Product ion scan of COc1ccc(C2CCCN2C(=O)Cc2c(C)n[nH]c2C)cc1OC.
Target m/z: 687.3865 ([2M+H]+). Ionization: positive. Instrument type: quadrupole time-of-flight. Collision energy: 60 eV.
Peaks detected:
30-100%:
109.0762 [C6H9N2+] / 191.1066 [C12H15O2+] / 344.1971 [C19H26N3O3+]
5-30%:
70.0653 [C4H8N+] / 137.0705 [C7H9N2O+] / 206.1276 [C11H16N3O+] / 208.1335 [C12H18NO2+]
0-5%:
160.0886 [C9H10N3+]
